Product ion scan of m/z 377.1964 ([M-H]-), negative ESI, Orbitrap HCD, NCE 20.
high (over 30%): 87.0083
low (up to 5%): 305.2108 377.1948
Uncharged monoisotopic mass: 378.2042. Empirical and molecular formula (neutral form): C21H30O6. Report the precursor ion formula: C21H29O6-. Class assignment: Organoheterocyclic compounds / Naphthopyrans. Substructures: lactone, alcohol. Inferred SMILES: CCC1CC2C(C)=CC3CCCCC3C2(C)C2(OC(=O)C(C)(O)OC2=O)O1.
